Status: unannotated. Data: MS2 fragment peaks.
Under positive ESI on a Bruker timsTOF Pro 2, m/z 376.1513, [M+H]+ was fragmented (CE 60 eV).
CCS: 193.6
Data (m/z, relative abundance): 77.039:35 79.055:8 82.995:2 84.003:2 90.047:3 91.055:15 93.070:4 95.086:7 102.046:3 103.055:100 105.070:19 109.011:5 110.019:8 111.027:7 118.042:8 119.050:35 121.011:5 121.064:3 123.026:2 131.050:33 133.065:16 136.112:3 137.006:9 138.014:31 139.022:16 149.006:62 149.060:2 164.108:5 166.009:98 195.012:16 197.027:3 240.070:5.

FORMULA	C16H23F2N3O3S
SMILES	Cc1cc(C(=O)N2CCNCC2C(F)F)cc(S(=O)(=O)N(C)C)c1C
